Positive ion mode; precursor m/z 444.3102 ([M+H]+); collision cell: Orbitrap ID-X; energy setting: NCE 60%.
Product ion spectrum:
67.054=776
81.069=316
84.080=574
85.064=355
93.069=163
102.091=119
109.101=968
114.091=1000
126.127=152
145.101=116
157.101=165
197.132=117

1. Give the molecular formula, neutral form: C27H41NO4
2. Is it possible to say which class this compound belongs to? Lipids and lipid-like molecules / Steroids and steroid derivatives
3. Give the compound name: Yibeissine
4. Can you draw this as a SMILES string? C1CC2(OC3CC(C)CNC3C2C)C(C)=C2C(O)C3C(CC(=O)C4CC(O)CCC43C)C12
